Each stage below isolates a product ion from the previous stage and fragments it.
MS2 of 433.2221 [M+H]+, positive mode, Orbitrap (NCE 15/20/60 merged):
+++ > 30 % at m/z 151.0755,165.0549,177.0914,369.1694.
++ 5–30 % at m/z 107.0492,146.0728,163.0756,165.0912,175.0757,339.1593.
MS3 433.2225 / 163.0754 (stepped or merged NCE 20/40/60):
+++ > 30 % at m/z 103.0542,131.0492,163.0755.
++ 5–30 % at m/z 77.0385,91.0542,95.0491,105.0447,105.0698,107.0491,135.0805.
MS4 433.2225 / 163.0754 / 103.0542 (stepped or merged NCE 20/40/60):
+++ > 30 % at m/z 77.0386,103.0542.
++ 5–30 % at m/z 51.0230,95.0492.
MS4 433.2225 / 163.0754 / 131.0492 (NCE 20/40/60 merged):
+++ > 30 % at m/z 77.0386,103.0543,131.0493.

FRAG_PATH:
C24H33O7+, minus C14H22O5 gives C10H11O2+, minus C2H4O2 gives C8H7+
C24H33O7+, minus C14H22O5 gives C10H11O2+, minus CH4O gives C9H7O+
Question: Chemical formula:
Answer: C24H32O7
Question: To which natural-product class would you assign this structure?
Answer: Shikimates and Phenylpropanoids / Lignans
Question: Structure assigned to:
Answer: Niranthin
Question: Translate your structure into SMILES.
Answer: COCC(Cc1ccc(OC)c(OC)c1)C(COC)Cc1cc(OC)c2c(c1)OCO2
Question: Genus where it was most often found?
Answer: Phyllanthus
